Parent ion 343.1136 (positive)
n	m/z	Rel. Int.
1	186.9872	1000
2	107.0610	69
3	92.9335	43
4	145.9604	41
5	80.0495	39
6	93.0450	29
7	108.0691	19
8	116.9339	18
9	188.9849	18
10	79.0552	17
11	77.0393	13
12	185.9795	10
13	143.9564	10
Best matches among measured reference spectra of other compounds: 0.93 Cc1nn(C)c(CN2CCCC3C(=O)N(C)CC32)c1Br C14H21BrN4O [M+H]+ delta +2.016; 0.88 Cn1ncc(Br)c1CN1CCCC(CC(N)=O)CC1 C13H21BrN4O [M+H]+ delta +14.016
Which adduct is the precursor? [M+H]+
Identify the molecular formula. C14H23BrN4O
Annotate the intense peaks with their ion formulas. 186.9872 C6H8BrN2+; 107.0610 C6H7N2+; 80.0495 C5H6N+
Assigned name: 2-{1-[(4-bromo-1,3-dimethyl-1H-pyrazol-5-yl)methyl]azepan-4-yl}acetamide
Output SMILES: Cc1nn(C)c(CN2CCCC(CC(N)=O)CC2)c1Br
Instrument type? Bruker timsTOF Pro 2
Energy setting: 60 eV
Collision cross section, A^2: 170.0
